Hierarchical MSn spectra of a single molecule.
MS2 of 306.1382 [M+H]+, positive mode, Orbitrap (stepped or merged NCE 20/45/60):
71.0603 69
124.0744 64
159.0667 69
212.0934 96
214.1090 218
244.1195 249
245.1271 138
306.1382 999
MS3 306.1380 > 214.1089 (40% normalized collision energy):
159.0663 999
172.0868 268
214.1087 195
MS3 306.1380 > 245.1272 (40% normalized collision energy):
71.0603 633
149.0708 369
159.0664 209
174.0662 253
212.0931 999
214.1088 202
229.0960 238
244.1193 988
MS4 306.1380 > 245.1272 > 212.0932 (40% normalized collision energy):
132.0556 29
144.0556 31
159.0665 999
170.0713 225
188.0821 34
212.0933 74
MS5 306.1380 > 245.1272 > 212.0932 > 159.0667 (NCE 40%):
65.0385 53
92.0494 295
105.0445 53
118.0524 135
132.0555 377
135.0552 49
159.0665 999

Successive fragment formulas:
C14H20N5OS+ -(C3H8OS)-> C11H12N5+
C14H20N5OS+ -(C2H5S)-> C12H15N5O+ -(CH5O)-> C11H10N5+ -(C3H3N)-> C8H7N4+
Question: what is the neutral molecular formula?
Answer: C14H19N5OS
Question: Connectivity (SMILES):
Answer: N(c1nc(N)nc(C(C)SCC)n1)c1ccccc1OC
